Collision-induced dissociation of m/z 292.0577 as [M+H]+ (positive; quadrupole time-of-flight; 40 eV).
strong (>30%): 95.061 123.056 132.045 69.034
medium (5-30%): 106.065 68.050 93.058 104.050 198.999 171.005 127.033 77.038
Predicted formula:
C13H13N3OS2
Characteristic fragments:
77.038 = phenyl
Notes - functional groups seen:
amide, thioether, benzene ring
Structure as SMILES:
O=C(CSc1nnc(C2CC2)s1)Nc1ccccc1
What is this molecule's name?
2-[(5-cyclopropyl-1,3,4-thiadiazol-2-yl)sulfanyl]-N-phenylacetamide
